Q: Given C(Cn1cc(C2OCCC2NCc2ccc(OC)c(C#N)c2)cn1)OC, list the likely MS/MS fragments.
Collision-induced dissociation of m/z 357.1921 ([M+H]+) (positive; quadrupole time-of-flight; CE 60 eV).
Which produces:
| m/z | rel. int. | ion |
|---|---|---|
| 65.039 | 6 |  |
| 77.039 | 13 | C6H5+ |
| 91.054 | 100 | C7H7+ |
| 103.042 | 5 | C7H5N+ |
| 117.058 | 9 | C8H7N+ |
| 118.066 | 11 | C8H8N+ |
| 119.050 | 20 | C8H7O+ |
| 146.061 | 78 | C9H8NO+ |
Ion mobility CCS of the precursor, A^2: 182.3
